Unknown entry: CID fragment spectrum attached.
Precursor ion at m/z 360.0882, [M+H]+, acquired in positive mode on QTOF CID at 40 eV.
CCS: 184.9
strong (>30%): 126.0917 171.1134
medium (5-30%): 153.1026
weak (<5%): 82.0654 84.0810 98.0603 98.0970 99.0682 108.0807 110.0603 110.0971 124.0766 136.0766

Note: [M+H]+ assumed; M = 360.0882 - 1.0073 = 359.0809 Da.
Formula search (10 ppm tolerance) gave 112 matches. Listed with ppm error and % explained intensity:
C9H16F3N7OS2 -0.2 ppm, 100%
C8H19Cl2N9OS -0.3 ppm, 100%
C10H16ClF2N5O5 +0.3 ppm, 100%
C15H19Cl2N3O3 +1.6 ppm, 100%
C14H13N7O3S +2.4 ppm, 100%
Equally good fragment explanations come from C15H19Cl2N3O3 and C14H13N7O3S. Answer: C15H19Cl2N3O3, with +1.6 ppm error and RDBE 7.
Here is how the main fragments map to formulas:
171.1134 C8H15N2O2+, loss of C7H5Cl2NO
153.1026 C8H13N2O+, loss of C7H7Cl2NO2
126.0917 C7H12NO+, loss of C8H8Cl2N2O2
110.0971 C7H12N+, loss of C8H8Cl2N2O3
Substructures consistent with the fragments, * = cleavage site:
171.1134 *C(C)N1CCCC(O)(C(N)=O)C1
153.1026 *C(C)N1CCCC(*)(C(N)=O)C1
126.0917 *C(C)N1CCCC(*)(O)C1
Verdict: NC(=O)C1(O)CCCN(C(C)C(=O)Nc2cc(Cl)ccc2Cl)C1 (formula C15H19Cl2N3O3).
FYI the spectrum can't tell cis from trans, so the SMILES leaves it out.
